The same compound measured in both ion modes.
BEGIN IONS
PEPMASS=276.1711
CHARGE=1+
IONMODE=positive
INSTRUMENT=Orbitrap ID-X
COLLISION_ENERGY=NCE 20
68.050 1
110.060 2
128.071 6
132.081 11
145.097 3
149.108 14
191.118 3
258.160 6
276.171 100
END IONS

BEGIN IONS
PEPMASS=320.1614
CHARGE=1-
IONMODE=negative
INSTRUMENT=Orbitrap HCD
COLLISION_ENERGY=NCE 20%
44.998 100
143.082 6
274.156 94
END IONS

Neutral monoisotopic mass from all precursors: 275.1638 from 276.1711 as [M+H]+, 275.1632 from 320.1614 as [M+HCOO]-.
FORMULA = C15H21N3O2
FRAGMENTS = from the [M+HCOO]- precursor, 274.156 C15H20N3O2-, 143.082 C6H11N2O2-
SMILES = O=C(CC1CNCC1O)NCc1cncc2c1CCC2
